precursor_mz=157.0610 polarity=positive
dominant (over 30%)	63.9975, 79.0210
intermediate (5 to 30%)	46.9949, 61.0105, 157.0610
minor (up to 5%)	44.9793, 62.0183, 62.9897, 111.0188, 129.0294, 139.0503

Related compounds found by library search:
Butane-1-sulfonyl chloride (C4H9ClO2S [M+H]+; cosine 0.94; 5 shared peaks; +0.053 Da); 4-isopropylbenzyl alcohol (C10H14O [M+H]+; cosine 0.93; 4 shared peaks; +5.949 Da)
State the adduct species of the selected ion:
[M+H]+
Formulas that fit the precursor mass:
C6H8N2O3 (+1.5 ppm), C4H10F2N2S (+2.9 ppm)
So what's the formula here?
C6H8N2O3
Major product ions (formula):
139.0503 C6H7N2O2+
Which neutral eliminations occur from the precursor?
H2O (water) to 139.0503
Which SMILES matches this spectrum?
CCn1[nH]c(C(=O)O)cc1=O
MS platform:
Orbitrap ID-X
CE:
merged NCE 15/20/60
